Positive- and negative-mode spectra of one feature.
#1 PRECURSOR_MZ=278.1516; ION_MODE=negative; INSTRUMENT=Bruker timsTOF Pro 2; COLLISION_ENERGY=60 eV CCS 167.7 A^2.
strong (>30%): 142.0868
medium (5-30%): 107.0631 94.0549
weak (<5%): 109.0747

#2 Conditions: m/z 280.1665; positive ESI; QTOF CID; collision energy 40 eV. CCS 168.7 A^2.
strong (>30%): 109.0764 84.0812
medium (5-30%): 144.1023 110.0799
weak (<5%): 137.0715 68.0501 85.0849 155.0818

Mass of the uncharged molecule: 279.1589 from 278.1516 as [M-H]-; 279.1592 from 280.1665 as [M+H]+.
- From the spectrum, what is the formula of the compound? C14H21N3O3
- Which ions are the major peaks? from the [M-H]- precursor, 142.0868 C7H12NO2-; 109.0747 C6H9N2-; 94.0549 C5H6N2-
- Please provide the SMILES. Cc1n[nH]c(C)c1CC(=O)N1CCCCC1CC(=O)O
- Name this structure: 2-{1-[2-(3,5-dimethyl-1H-pyrazol-4-yl)acetyl]piperidin-2-yl}acetic acid
